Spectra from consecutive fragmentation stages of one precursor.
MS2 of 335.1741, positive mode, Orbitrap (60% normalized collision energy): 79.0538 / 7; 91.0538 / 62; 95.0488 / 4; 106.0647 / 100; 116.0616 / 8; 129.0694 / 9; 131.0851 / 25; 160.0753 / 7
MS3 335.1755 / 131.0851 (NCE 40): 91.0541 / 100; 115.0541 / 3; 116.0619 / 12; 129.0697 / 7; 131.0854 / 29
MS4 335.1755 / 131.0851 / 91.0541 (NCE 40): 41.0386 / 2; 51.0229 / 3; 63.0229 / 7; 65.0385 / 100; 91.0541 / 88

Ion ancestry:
C21H23N2O2+, minus C11H12N2O2 gives C10H11+, minus C3H4 gives C7H7+
- Which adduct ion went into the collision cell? [M+H]+
- What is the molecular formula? C21H22N2O2
- What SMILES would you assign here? O=C(NCC1CC1c1ccccc1)C1CC(=O)N(c2ccccc2)C1
